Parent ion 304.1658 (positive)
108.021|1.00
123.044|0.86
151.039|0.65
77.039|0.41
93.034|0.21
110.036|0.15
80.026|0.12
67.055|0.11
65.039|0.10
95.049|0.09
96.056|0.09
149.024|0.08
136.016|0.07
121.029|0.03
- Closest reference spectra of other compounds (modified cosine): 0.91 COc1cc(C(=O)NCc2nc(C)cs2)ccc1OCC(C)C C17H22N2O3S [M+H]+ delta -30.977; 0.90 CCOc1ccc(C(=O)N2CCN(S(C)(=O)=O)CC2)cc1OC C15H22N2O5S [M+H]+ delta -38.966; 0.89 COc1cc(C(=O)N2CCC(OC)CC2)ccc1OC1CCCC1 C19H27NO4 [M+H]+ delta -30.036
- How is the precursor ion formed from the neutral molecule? [M+H]+
- Enter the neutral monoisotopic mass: 303.1583
- Best-fit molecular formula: C16H21N3O3
- Note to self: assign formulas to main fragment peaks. 151.039 C8H7O3+; 123.044 C7H7O2+; 108.021 C4H2N3O+
- Characteristic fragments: 77.039 = phenyl
- How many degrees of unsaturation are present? 8
- Name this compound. 3-methoxy-N-(1-methyl-1H-pyrazol-4-yl)-4-(2-methylpropoxy)benzamide
- What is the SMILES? COc1cc(C(=O)Nc2cnn(C)c2)ccc1OCC(C)C
- Which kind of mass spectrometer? Bruker timsTOF Pro 2
- Which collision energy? 60 eV
- CCS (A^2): 181.3
